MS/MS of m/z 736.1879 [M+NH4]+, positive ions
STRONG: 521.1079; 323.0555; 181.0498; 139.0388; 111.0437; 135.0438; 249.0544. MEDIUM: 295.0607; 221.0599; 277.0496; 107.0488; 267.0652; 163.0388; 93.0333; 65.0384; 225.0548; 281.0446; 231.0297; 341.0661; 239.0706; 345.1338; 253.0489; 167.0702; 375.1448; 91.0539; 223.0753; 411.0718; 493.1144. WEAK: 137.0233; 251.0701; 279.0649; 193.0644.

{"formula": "C36H30O16", "diagnostic_ions": "107.0488 = hydroxybenzyl", "class": "Phenylpropanoids and polyketides / 2-arylbenzofuran flavonoids", "np_class": "Shikimates and Phenylpropanoids > Lignans", "smiles": "O=C(C=Cc1ccc(O)c2c1C(C(=O)OC(Cc1ccc(O)c(O)c1)C(=O)O)C(c1ccc(O)c(O)c1)O2)OC(Cc1ccc(O)c(O)c1)C(=O)O", "name": "Salvianolic acid B", "instrument": "Orbitrap ID-X", "collision_energy": "merged NCE 15/20/60"}
